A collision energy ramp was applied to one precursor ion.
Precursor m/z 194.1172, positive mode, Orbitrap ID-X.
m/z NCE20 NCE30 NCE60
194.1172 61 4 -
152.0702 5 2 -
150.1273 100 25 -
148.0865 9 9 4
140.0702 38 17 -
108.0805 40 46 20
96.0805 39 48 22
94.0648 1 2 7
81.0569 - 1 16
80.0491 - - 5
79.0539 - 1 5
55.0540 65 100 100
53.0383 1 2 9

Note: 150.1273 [C10H16N+] is the top peak at low CE, replaced by 55.0540 [C4H7+] once the energy is high.
Q: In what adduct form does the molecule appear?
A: [M+H]+
Q: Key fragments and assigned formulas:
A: 150.1273 C10H16N+; 140.0702 C7H10NO2+; 108.0805 C7H10N+; 96.0805 C6H10N+; 81.0569 C5H7N+; 55.0540 C4H7+
Q: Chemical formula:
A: C11H15NO2
Q: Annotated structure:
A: Cc1cc(C(=O)O)c(C)n1CC1CC1
